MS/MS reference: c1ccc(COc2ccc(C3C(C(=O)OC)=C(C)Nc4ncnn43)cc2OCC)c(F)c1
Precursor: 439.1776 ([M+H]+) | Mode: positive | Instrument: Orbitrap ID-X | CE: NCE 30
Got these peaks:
**high, > 30 %** 109.044
**mid, 5–30 %** 85.051 249.071 267.081 281.097 295.113
**low, ≤ 5 %** 193.071 223.091 299.108 323.106 327.139 355.134
